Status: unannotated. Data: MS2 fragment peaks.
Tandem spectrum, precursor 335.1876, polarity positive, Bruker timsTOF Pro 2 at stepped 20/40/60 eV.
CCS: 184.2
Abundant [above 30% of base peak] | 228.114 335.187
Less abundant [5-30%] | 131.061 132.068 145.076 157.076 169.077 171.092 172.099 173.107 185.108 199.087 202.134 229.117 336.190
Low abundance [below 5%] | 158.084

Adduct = [M+H]+
Formula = C20H22N4O
Smiles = N1(C(=O)Nc2cccc(C)c2)CCCC(c2nc3ccccc3[nH]2)C1
